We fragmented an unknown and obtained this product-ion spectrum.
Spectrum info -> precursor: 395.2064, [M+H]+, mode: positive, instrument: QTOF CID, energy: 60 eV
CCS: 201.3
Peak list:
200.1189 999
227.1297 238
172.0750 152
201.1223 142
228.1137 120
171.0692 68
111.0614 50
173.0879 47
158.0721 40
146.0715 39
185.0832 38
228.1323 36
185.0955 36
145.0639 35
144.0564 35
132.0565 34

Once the [M+H]+ adduct is accounted for, M = 395.2064 - 1.0073 = 394.1991 Da.
Exam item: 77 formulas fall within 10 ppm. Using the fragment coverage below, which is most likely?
C15H23FN10O2 +0.4 ppm, 100%
C16H27N8O2P -0.9 ppm, 98%
C20H25F3N4O +2.7 ppm, 100%
C18H22N10O +3.3 ppm, 98%
In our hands C20H25F3N4O and C15H23FN10O2 covered the product ions equally; we went with C20H25F3N4O (+2.7 ppm, RDBE 9).
Which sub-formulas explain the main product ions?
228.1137 C13H14N3O+, loss of C7H12F3N
146.0715 C8H8N3+, loss of C12H18F3NO
Structure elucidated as Cc1cc(C(=O)NC2CCCC(C(F)(F)F)C2)c2nc3n(c2n1)CCCCC3; its formula is C20H25F3N4O.
Isomers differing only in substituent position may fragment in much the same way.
